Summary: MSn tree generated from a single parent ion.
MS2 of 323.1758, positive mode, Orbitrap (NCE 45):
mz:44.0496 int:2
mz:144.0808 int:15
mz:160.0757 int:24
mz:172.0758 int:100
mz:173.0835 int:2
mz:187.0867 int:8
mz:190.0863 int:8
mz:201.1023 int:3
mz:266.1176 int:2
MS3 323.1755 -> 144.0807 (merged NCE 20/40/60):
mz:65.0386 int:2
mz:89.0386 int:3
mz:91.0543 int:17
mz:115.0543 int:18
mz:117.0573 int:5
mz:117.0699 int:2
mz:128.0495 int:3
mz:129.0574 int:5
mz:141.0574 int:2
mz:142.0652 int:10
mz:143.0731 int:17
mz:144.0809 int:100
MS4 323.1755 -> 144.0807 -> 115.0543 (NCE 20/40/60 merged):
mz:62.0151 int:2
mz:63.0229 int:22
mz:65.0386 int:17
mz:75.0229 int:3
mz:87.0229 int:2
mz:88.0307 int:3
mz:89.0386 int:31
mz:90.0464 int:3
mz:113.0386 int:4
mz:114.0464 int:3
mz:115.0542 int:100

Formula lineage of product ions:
C20H23N2O2+ -(C10H13NO2)-> C10H10N+ -(CH3N)-> C9H7+
What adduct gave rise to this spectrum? [M+H]+. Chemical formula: C20H22N2O2. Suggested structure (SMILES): Cc1ccc2[nH]c(CNCCCOc3ccccc3)cc(=O)c2c1.
